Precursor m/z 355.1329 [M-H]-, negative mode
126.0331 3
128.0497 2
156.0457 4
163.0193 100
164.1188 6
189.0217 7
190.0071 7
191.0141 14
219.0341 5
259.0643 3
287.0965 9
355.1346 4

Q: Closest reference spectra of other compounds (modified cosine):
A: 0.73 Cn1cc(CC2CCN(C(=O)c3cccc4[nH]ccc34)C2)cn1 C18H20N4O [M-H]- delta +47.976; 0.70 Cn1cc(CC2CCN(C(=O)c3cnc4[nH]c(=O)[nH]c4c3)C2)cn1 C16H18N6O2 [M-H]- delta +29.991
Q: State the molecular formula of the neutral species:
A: C19H21ClN4O
Q: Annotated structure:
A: Cc1[nH]c2ccc(Cl)cc2c1C(=O)N1CCC(Cn2cccn2)CC1
Q: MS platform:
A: Bruker timsTOF Pro 2
Q: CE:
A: 60 eV
Q: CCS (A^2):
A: 203.5
